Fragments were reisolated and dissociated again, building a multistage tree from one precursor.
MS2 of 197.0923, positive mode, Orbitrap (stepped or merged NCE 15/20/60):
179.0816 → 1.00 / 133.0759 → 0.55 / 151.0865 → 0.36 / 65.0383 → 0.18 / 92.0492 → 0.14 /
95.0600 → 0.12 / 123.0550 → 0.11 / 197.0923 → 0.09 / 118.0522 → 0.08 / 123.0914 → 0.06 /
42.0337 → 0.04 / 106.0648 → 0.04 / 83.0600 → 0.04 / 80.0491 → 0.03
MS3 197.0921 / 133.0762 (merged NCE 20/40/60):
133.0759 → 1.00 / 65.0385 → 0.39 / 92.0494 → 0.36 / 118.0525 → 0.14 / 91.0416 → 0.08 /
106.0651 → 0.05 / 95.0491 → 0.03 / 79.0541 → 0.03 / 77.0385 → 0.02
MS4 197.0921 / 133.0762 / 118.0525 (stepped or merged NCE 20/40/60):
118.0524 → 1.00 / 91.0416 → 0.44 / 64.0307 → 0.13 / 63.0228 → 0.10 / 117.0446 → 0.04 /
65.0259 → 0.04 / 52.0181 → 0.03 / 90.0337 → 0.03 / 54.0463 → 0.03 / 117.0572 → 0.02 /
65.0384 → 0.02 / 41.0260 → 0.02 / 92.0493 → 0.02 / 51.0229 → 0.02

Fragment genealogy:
C9H13N2O3+, minus CH4O3 gives C8H9N2+, minus CH3 gives C7H6N2+
1. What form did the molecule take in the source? [M+H]+
2. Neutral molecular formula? C9H12N2O3
3. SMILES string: Cn1cc(C(=O)O)c(C2CCOC2)n1
